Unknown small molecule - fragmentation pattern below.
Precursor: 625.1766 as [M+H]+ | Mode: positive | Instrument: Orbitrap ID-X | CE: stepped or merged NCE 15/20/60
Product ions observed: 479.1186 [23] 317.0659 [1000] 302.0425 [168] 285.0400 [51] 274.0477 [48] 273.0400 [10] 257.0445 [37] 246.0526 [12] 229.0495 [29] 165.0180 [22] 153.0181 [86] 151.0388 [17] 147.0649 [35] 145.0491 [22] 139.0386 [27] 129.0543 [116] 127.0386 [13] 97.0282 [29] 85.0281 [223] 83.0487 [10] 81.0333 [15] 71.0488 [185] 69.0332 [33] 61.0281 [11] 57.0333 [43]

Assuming [M+H]+, what neutral mass results? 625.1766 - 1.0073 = 624.1693 Da.
A 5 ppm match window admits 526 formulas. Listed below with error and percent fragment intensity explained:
C23H29N8O11P 0.0 ppm, 100%
C31H35Cl2FO8 0.0 ppm, 100%
C28H32O16 +0.5 ppm, 100%
Candidate C28H32O16 preferred (+0.5 ppm, RDBE 13); candidates such as C23H29N8O11P achieve the same coverage only with more heteroatom kinds.
Consistent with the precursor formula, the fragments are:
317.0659 C16H13O7+, loss of C12H20O9
302.0425 C15H10O7+, loss of C13H23O9
285.0400 C15H9O6+, loss of C13H24O10
274.0477 C14H10O6+, loss of C14H23O10
153.0181 C7H5O4+, loss of C21H28O12; flavonoid A-ring RDA ion (1,3A+)
129.0543 C6H9O3+, loss of C22H24O13
85.0281 C4H5O2+, loss of C24H28O14
71.0488 C4H7O+, loss of C24H26O15
57.0333 C3H5O+, loss of C25H28O15
Natural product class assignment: Shikimates and Phenylpropanoids > Flavonoids > Flavonols
Compound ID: Narcissoside; molecular formula C28H32O16; SMILES COc1cc(-c2oc3cc(O)cc(O)c3c(=O)c2OC2OC(COC3OC(C)C(O)C(O)C3O)C(O)C(O)C2O)ccc1O
